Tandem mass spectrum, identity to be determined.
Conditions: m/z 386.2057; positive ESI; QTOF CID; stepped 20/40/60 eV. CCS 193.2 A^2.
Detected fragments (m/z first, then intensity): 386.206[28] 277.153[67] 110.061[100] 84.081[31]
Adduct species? [M+H]+. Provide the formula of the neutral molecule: C19H26F3N3O2. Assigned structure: Cc1cnccc1OC1CCN(C(=O)NC2CCCC(C(F)(F)F)C2)CC1. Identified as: 4-[(3-methylpyridin-4-yl)oxy]-N-[3-(trifluoromethyl)cyclohexyl]piperidine-1-carboxamide.
